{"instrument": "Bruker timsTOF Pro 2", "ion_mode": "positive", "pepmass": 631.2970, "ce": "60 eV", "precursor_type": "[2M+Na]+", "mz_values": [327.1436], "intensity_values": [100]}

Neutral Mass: 304.1535
Formula: C15H20N4O3
Precursor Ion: C30H40N8NaO6+
